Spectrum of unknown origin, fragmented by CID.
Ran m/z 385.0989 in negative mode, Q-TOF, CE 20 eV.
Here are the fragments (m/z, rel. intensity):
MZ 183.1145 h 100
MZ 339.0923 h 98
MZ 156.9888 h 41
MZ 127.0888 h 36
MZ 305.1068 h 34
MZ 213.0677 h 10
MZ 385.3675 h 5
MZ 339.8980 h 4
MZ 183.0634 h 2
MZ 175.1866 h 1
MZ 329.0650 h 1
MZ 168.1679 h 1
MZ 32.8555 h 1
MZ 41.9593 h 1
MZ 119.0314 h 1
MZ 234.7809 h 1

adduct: [M+HCOO]-
formula: C16H21ClN2O2S
smiles: CC(SCc1cccc(Cl)c1)C(=O)N1CCCC(C(N)=O)C1
